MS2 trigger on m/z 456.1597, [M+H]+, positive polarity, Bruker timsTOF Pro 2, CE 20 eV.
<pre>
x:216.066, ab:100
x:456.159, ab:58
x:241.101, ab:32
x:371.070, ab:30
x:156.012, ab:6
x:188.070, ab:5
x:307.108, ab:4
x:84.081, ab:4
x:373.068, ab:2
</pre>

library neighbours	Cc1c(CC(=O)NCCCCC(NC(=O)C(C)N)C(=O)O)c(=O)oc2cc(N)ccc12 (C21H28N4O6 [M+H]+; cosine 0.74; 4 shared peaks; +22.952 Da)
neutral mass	455.1515
formula	C23H25N3O5S
precursor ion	C23H26N3O5S+
groups	amide; imide; sulfonamide; benzene ring; piperidine
smiles	O=C(CCCN1C(=O)c2ccccc2C1=O)Nc1ccc(S(=O)(=O)N2CCCCC2)cc1
